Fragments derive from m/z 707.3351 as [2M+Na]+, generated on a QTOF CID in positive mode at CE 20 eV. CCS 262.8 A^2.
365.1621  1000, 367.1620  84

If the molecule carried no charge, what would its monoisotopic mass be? 342.1726. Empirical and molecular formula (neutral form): C15H26N4O3S. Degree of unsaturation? 5.
